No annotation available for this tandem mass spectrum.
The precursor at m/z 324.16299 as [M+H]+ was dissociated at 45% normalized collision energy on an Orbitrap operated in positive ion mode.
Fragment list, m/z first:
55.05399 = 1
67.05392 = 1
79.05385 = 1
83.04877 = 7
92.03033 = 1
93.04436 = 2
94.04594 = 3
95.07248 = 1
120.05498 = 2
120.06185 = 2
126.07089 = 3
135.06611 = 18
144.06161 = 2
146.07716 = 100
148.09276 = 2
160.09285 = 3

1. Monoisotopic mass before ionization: 323.1558
2. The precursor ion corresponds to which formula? C15H20F2N5O+
3. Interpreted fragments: 146.07716 C7H10F2N+; 135.06611 C6H7N4+
4. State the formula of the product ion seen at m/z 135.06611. C6H7N4+
5. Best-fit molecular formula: C15H19F2N5O
6. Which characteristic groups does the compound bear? tertiary amine; piperidine; pyrimidine
7. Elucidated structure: Cc1cncnc1-c1noc(CC2CCN(CC(F)F)CC2)n1
